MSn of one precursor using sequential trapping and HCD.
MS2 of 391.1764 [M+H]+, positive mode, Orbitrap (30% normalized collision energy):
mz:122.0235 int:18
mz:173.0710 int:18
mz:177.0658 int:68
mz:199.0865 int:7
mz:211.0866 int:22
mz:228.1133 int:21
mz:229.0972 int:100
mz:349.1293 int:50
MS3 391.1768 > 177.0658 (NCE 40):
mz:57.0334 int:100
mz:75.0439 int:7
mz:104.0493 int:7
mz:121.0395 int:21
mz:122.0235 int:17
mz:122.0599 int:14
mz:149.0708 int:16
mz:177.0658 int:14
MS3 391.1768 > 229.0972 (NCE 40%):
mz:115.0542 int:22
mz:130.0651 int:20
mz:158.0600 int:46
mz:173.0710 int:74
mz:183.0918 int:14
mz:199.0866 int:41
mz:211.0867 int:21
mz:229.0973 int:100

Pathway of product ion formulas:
C22H23N4O3+ -(C13H14N2O)-> C9H9N2O2+
formula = C22H22N4O3
smiles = CC(C)Oc1ccc(C(=O)N2CC(n3nc(-c4ccccc4)ccc3=O)C2)cn1
